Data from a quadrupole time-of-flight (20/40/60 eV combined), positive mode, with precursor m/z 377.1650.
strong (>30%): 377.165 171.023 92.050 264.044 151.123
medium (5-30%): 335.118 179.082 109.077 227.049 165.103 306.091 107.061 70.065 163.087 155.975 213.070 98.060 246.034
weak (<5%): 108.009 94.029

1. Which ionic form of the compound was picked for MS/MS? [M+H]+
2. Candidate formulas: C18H24N4O3S (+2.2 ppm), C14H28F3N2O2PS (+4.3 ppm), C22H26ClFO2 (-7.5 ppm), C16H23F3N4OS (+8.7 ppm), C14H26ClN6O2P (+9.0 ppm); 98 CHNOPSFCl formulas within 10 ppm
3. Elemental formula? C18H24N4O3S
4. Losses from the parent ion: C3H6 (propene) to 335.118
5. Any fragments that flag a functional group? 70.065 = pyrrolinium (proline/pyrrolidine immonium)
6. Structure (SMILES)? c1cccc(CN(C(C)C)S(=O)(=O)c2c[nH]c(C(=O)N3CCCC3)c2)n1
